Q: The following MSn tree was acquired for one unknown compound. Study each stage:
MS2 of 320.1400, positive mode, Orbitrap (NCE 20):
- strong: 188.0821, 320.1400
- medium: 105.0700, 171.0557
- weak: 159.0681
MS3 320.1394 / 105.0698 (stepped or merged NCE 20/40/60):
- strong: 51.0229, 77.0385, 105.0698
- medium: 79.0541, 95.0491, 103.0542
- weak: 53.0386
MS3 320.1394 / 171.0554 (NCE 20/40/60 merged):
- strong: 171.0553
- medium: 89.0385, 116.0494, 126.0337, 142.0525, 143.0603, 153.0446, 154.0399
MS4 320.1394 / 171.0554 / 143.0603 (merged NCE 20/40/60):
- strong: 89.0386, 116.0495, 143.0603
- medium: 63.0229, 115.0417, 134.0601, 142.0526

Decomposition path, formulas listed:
C19H18N3O2+, minus C11H9N3O2 gives C8H9+
C19H18N3O2+, minus C9H11NO gives C10H7N2O+, minus CO gives C9H7N2+
Adduct	[M+H]+
Formula	C19H17N3O2
Smiles	O=C(CCc1ccccc1)NN=Cc1ccc2cccc(O)c2n1
